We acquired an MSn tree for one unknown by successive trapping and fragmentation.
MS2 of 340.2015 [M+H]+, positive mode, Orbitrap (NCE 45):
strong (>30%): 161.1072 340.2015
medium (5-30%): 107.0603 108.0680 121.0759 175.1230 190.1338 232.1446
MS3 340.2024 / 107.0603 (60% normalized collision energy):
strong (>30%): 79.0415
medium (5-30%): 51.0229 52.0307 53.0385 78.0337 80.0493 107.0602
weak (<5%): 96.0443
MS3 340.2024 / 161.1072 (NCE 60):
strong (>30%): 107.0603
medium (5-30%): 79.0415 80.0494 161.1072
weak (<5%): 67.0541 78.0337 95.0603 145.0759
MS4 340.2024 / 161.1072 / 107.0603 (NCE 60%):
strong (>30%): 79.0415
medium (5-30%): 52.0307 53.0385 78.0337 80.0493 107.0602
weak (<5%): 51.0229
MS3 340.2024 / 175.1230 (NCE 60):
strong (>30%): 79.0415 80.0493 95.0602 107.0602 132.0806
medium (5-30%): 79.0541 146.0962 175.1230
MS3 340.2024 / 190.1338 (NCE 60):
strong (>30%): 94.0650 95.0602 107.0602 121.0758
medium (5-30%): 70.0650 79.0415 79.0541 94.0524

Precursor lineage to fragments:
C20H26N3O2+, minus C14H19NO2 gives C6H7N2+
C20H26N3O2+, minus C10H13NO2 gives C10H13N2+, minus C4H6 gives C6H7N2+
C20H26N3O2+, minus C9H11NO2 gives C11H15N2+
C20H26N3O2+, minus C9H10O2 gives C11H16N3+
FORMULA	C20H25N3O2
SMILES	Cc1ccccc1OCC(=O)NCC1CCN(c2ccncc2)CC1
